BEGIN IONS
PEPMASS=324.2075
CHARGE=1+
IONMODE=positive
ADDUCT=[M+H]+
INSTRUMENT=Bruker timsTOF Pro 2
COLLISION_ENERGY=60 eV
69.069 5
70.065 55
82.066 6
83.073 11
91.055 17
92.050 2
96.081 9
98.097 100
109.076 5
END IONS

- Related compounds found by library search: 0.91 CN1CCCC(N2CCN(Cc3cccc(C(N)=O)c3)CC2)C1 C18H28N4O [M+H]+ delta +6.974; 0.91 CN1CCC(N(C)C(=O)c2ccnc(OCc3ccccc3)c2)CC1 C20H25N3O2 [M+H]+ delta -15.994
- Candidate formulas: C20H25N3O (+1.4 ppm), C12H29N5O3S (+3.4 ppm), C18H30NO2P (-3.7 ppm), C15H31FNO3P (-7.2 ppm); 16 CHNOPSFCl formulas within 10 ppm
- Formula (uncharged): C20H25N3O
- Fragment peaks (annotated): 98.097 C6H12N+; 91.055 C7H7+; 70.065 C4H8N+
- Top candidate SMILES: c1(NC2CCN(C)CC2)ccccc1NC(=O)Cc1ccccc1
- What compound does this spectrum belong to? N-{2-[(1-methylpiperidin-4-yl)amino]phenyl}-2-phenylacetamide
